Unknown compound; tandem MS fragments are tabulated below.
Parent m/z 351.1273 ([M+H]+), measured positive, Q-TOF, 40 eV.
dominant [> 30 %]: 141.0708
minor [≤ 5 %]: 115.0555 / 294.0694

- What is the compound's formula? C21H19ClN2O
- Structure, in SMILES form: O=C(NC1CC1)c1ccc(NCc2cccc3ccccc23)cc1Cl
- Best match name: 2-chloro-N-cyclopropyl-4-{[(naphthalen-1-yl)methyl]amino}benzamide
